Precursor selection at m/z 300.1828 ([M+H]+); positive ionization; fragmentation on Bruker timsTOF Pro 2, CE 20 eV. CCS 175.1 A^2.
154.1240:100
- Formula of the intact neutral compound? C16H21N5O
- What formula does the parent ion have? C16H22N5O+
- Functional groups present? tertiary amine, benzene ring, morpholine
- Structure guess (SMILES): c1ccc(-n2nnnc2CN2CCOC3(CCCC3)C2)cc1
- Record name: 9-[(1-phenyl-1H-1,2,3,4-tetrazol-5-yl)methyl]-6-oxa-9-azaspiro[4.5]decane
